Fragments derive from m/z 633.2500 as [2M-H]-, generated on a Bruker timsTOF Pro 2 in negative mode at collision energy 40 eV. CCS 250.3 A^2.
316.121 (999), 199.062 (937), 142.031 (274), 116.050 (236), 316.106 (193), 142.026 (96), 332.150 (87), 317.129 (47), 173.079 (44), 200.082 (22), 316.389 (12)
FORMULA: C18H15N5O
FRAGMENTS: 316.121 C18H14N5O-; 199.062 C10H7N4O-; 142.031 C9H4NO-; 116.050 C8H6N-
GROUPS: amide; nitrile; benzene ring
SMILES: Cc1nc(-c2cccc(NC(=O)Cc3ccc(C#N)cc3)c2)n[nH]1
